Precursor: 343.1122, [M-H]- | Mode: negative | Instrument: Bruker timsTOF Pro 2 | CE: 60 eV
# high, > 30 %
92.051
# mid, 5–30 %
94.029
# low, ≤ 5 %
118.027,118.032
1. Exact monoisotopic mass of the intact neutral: 344.1195
2. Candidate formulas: C18H20N2O3S (0.0 ppm), C16H19F3N2OS (+7.1 ppm), C14H20N2O8 (-7.2 ppm), C18H20F4S (-7.9 ppm); 79 CHNOPSFCl formulas within 10 ppm
3. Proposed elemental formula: C18H20N2O3S
4. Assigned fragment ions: 92.051 C6H6N-
5. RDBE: 10
6. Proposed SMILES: O=C(CS(=O)(=O)c1ccccn1)NCC1(c2ccccc2)CCC1
